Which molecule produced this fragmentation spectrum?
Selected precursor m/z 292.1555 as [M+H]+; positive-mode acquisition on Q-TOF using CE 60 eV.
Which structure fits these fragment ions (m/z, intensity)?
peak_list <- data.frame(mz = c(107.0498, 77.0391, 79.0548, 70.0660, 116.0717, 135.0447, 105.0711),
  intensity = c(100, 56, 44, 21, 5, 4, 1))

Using [M+H]+, the arithmetic 292.1555 - 1.0073 gives 291.1482 Da for M.
17 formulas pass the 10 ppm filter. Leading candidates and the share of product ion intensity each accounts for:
C9H21N7O2S +1.6 ppm, 98%
C16H21NO4 +4.0 ppm, 100%
C14H18FN5O -4.5 ppm, 100%
C10H22N5O3P +7.5 ppm, 98%
C11H19F2N5O2 -8.4 ppm, 98%
Tied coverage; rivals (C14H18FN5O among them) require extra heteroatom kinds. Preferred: C16H21NO4, +4.0 ppm, RDBE 7.
Interpretation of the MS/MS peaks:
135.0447 C8H7O2+, loss of C8H15NO2
116.0717 C5H10NO2+, loss of C11H12O2
107.0498 C7H7O+, loss of C9H15NO3
79.0548 C6H7+, loss of C10H15NO4
77.0391 C6H5+, loss of C10H17NO4; phenyl
70.0660 C4H8N+, loss of C12H14O4; pyrrolinium (proline/pyrrolidine immonium)
Identified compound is (2R)-1-{2-[2-(propan-2-yloxy)phenyl]acetyl}pyrrolidine-2-carboxylic acid; C16H21NO4; CC(C)Oc1ccccc1CC(=O)N1CCCC1C(=O)O
